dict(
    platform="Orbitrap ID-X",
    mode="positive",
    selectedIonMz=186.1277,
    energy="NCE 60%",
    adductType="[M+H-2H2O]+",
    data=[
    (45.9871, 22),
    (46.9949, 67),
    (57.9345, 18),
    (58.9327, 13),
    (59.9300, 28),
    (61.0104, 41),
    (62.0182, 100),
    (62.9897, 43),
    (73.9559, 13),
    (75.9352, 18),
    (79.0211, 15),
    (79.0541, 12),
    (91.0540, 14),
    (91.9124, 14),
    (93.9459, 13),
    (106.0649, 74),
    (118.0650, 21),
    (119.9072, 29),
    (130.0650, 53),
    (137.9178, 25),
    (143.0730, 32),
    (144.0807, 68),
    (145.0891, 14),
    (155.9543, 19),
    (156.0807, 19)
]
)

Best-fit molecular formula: C13H19NO2
Notes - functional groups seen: carboxylic acid, aniline nitrogen, benzene ring
SMILES: Nc1ccccc1CCCCCCC(=O)O
What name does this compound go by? 7-(2-aminophenyl)heptanoic acid
